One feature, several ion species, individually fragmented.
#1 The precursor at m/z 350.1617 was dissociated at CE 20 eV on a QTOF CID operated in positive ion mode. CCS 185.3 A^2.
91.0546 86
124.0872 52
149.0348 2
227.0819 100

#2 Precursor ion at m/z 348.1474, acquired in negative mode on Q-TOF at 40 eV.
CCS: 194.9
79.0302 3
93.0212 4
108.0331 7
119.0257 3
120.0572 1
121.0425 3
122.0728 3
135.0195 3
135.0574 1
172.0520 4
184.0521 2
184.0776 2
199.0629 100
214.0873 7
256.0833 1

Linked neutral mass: 349.1544 from 350.1617 as [M+H]+; 349.1547 from 348.1474 as [M-H]-
Which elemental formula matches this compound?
C19H19N5O2
Main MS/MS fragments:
from the [M+H]+ precursor, 227.0819 C13H11N2O2+, 124.0872 C6H10N3+, 91.0546 C7H7+
What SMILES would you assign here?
CN(Cc1cnccn1)C(=O)Nc1ccnc(OCc2ccccc2)c1
